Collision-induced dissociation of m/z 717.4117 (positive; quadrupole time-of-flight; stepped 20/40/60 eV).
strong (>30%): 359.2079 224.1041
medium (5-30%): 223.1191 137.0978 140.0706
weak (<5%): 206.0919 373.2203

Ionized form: [2M+H]+. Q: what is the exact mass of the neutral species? 358.2005. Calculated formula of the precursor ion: C38H53N8O6+. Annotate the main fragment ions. 359.2079 C19H27N4O3+, 223.1191 C10H15N4O2+, 137.0978 C9H13O+. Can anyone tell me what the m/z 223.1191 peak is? C10H15N4O2+. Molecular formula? C19H26N4O3. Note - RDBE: 9. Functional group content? amide, lactam. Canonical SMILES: Cc1noc(C2CC(=O)N(C3CN(C(=O)C=C4CCC(C)CC4)C3)C2)n1. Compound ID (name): 4-(3-methyl-1,2,4-oxadiazol-5-yl)-1-{1-[2-(4-methylcyclohexylidene)acetyl]azetidin-3-yl}pyrrolidin-2-one.
